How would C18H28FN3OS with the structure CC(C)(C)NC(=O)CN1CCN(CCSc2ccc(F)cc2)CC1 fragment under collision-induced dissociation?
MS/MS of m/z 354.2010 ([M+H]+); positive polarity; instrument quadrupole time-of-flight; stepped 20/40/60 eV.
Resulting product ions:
70.0661 | 3 C4H8N+
83.0299 | 6
97.0893 | 2 C6H11N+
98.0842 | 5 C5H10N2+
125.1079 | 3 C7H13N2+
126.1158 | 4 C7H14N2+
127.0017 | 82 C6H4FS+
153.0174 | 7 C8H6FS+
155.0332 | 50 C8H8FS+
253.1178 | 26 C13H18FN2S+
298.1393 | 3 C14H21FN3OS+
354.2020 | 100 C18H29FN3OS+
Collision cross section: 187.2
